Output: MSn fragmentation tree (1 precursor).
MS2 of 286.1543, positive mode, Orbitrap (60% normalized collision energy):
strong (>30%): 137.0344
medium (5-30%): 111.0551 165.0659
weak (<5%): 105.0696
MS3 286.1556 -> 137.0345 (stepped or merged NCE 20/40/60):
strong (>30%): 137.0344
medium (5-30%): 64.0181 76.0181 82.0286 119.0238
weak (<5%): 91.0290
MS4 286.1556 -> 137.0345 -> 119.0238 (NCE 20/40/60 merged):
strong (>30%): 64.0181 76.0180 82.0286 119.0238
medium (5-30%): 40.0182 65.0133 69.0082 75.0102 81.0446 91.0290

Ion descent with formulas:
C16H20N3O2+ -(C10H15N)-> C6H5N2O2+ -(H2O)-> C6H3N2O+
Which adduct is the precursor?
[M+H]+
Neutral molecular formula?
C16H19N3O2
SMILES:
CCn1cc(NC(=O)NC(C)c2ccccc2)ccc1=O
